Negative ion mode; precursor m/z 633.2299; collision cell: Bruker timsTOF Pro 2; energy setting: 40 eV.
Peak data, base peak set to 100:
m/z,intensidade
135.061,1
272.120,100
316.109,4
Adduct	[2M-H]-
Neutral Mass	317.1176
Formula	C16H16FN3O3
Smiles	Cn1nccc1C(NC(=O)C1CCc2cc(F)ccc21)C(=O)O
